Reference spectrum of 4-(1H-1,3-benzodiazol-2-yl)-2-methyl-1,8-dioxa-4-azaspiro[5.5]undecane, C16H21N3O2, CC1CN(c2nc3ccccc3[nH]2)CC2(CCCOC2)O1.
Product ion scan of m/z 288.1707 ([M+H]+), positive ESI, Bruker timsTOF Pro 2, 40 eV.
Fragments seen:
79.055 6
97.065 32
119.061 5
132.069 4
133.064 19
146.072 12
174.103 100
184.087 8
186.103 7
204.113 15
270.160 4
288.171 17
CCS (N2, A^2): 166.4
